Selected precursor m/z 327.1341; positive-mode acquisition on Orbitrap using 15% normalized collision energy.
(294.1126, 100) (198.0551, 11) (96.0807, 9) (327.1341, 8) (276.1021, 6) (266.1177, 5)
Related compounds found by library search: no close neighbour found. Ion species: [M+H]+. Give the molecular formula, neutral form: C18H18N2O4. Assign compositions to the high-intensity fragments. 294.1126 C18H16NO3+, 198.0551 C12H8NO2+, 96.0807 C6H10N+. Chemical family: Organoheterocyclic compounds > Isoquinolines and derivatives > Isoquinolones and derivatives. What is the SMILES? O=C(CCCCCN1C(=O)c2cccc3cccc(c23)C1=O)NO. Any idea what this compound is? scriptaid.
